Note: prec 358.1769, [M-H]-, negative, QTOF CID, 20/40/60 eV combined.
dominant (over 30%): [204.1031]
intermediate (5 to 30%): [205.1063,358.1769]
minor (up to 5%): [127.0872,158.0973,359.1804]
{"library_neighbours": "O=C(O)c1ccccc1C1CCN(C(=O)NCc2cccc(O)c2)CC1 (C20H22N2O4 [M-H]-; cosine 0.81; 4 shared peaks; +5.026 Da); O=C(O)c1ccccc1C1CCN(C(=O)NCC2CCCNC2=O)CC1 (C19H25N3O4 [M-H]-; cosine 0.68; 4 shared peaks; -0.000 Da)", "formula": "C19H25N3O4", "fragments": "204.1031 C12H14NO2-; 158.0973 C11H12N-", "rdbe": "9", "smiles": "NC(=O)C1CCC(NC(=O)N2CCC(c3ccccc3C(=O)O)CC2)C1"}
